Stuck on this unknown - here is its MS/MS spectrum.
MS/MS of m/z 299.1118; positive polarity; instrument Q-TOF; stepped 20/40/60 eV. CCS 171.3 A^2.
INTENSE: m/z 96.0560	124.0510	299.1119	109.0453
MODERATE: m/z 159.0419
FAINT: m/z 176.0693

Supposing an [M+H]+ ion, M works out to 299.1118 - 1.0073 = 298.1045 Da.
Accurate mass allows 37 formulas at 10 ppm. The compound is C13H13F3N4O (+1.3 ppm, 8 rings plus double bonds).
Interpretation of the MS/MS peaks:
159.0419 C8H6F3+, loss of C5H8N4O
124.0510 C5H6N3O+, loss of C8H8F3N
96.0560 C4H6N3+, loss of C9H8F3NO
Parts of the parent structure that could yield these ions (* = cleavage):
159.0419 *C(c1ccccc1)C(F)(F)F
124.0510 *C(=O)Cc1nc(C)n[nH]1
96.0560 *Cc1nc(C)n[nH]1
Match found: C13H13F3N4O / Cc1n[nH]c(CC(=O)NC(c2ccccc2)C(F)(F)F)n1
